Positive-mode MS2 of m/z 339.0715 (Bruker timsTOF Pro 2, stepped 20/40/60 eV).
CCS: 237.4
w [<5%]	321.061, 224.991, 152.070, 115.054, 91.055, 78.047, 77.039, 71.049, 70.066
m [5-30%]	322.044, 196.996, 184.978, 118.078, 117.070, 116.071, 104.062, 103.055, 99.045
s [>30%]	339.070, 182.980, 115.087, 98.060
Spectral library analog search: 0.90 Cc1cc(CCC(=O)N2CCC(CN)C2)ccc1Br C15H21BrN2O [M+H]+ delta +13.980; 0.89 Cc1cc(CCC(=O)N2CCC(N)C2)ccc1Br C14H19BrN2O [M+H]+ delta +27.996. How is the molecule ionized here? [M+H]+. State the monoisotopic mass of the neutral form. 338.0630. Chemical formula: C15H19BrN2O2. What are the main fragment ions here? 322.044 C15H17BrNO2+, 182.980 C8H8Br+, 118.078 C9H10+, 115.087 C5H11N2O+, 98.060 C5H8NO+. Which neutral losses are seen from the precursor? H3N (ammonia) to 322.044. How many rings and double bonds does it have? 7. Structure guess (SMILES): Cc1cc(CCC(=O)NC2CCC(=O)NC2)ccc1Br.
